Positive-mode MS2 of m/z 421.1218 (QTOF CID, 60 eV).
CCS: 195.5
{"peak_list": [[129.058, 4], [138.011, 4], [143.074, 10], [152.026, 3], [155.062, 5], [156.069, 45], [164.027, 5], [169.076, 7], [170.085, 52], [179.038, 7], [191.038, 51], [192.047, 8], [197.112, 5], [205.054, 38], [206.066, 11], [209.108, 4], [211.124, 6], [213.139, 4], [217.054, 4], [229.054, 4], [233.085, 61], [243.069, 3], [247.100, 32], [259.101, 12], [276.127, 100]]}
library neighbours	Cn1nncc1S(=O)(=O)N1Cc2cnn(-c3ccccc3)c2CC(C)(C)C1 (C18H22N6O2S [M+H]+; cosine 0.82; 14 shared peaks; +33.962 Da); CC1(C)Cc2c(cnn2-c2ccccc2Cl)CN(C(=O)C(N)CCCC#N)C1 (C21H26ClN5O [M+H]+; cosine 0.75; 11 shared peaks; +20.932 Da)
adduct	[M+H]+
formula	C18H21ClN6O2S
fragments	247.100 C14H16ClN2+; 213.139 C14H17N2+; 211.124 C14H15N2+; 209.108 C14H13N2+; 169.076 C11H9N2+; 156.069 C10H8N2+; 129.058 C9H7N+
smiles	Cn1nncc1S(=O)(=O)N1Cc2cnn(-c3ccccc3Cl)c2CC(C)(C)C1
